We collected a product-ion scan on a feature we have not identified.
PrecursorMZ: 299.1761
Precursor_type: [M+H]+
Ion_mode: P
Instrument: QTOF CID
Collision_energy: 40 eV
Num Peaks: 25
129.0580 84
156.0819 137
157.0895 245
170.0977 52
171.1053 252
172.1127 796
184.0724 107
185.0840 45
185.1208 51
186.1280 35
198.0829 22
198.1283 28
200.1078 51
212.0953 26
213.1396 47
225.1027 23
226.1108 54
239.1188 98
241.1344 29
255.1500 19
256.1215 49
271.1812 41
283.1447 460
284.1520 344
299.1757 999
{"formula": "C18H22N2O2", "groups": "amide; benzene ring; pyridine; morpholine", "smiles": "CC1CN(C(=O)c2cc(C(C)C)nc3ccccc23)CCO1"}
